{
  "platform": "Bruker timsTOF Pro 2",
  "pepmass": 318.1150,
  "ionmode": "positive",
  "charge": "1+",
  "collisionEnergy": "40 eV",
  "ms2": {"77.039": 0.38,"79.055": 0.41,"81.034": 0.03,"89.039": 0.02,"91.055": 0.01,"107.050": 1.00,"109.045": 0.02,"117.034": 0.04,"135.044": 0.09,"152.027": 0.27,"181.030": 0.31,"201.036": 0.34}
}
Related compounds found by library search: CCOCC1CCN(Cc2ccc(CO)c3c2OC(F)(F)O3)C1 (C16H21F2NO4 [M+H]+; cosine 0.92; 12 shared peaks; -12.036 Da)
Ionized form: [M+H]+
Formulas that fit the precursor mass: C14H17F2NO5 (+0.8 ppm), C10H22ClFN3O3P (+1.9 ppm), C12H14F3N5O2 (-7.1 ppm), C18H17F2NS (+8.7 ppm), C11H25FNO2PS2 (+9.1 ppm); 49 CHNOPSFCl formulas within 10 ppm
Predicted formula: C14H17F2NO5
Proposed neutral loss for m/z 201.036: C5H11NO2
Q: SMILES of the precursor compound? CN(Cc1ccc(CO)c2c1OC(F)(F)O2)C1COCC1O
Proper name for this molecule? (3S,4R)-4-({[2,2-difluoro-7-(hydroxymethyl)-1,3-dioxaindan-4-yl]methyl}(methyl)amino)oxolan-3-ol
